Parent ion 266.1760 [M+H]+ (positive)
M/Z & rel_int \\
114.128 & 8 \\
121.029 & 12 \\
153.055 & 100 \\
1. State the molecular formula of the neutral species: C15H23NO3
2. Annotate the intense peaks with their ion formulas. 153.055 C8H9O3+; 121.029 C7H5O2+; 114.128 C7H16N+
3. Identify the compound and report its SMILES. COC(=O)c1cc(CN(C)C2CCCCC2)oc1C
4. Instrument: Bruker timsTOF Pro 2
5. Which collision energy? 20 eV
6. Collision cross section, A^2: 168.9
